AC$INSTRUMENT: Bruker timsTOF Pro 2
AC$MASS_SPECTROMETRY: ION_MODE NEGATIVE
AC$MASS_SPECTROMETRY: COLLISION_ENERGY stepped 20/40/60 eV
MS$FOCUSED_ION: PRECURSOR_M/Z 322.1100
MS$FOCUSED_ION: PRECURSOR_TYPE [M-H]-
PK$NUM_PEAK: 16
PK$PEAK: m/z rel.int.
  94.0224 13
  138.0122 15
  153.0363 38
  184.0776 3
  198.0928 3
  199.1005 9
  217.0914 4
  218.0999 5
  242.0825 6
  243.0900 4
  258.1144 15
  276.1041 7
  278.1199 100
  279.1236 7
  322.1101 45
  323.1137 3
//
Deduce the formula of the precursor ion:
C16H17FNO5-
What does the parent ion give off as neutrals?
CO2 (carbon dioxide) to 278.1199, CH2O2 (formic acid (or H2O + CO)) to 276.1041
From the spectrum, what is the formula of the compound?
C16H18FNO5
Equivalents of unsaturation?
8
Canonical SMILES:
COC(=O)c1cc(F)cc(C(=O)N2CCCC(C)C2C(=O)O)c1
